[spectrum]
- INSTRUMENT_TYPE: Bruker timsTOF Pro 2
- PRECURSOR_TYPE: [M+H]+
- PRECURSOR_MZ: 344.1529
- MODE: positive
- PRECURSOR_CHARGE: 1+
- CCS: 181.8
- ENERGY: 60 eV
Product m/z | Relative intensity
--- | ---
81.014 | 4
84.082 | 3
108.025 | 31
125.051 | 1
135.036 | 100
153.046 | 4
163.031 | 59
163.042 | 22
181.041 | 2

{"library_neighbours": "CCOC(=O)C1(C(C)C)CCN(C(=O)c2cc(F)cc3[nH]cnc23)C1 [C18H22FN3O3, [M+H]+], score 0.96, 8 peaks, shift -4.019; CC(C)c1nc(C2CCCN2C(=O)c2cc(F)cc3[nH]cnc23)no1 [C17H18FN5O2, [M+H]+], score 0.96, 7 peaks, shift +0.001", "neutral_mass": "343.1445", "formula": "C17H18FN5O2", "fragments": "163.031 C8H4FN2O+, 135.036 C7H4FN2+", "smiles": "CCc1nc(C2CCCCN2C(=O)c2cc(F)cc3[nH]cnc23)no1"}
